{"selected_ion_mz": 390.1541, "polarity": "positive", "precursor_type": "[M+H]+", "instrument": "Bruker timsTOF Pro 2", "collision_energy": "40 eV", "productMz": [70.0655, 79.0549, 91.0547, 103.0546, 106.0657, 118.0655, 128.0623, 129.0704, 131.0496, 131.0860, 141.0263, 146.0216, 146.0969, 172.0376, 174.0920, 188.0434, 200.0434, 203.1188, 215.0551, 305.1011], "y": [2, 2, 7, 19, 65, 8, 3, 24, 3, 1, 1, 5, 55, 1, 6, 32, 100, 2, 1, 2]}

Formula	C19H18F3N5O
Groups	amide; secondary amine; benzene ring; pyridine; trifluoromethyl
Smiles	O=C(NC1CC1)C(NCc1nnc2ccc(C(F)(F)F)cn12)c1ccccc1
